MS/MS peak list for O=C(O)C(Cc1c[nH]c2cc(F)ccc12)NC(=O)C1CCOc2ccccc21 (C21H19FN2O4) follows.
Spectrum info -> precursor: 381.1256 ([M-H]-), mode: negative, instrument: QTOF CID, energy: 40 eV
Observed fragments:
High (above 30% of base peak): 74.026 [C2H4NO2-] 133.066 [C9H9O-] 134.041 [C8H5FN-] 160.057 [C10H7FN-] 177.084 [C10H10FN2-] 221.074 [C11H10FN2O2-] | Mid (5-30%): 147.049 [C9H6FN-] 148.057 [C9H7FN-] 204.046 | Low (below 5%): 135.082 [C9H11O-] 150.072 [C9H9FN-] 159.044 [C10H7O2-] 190.086 [C11H12NO2-] 216.068
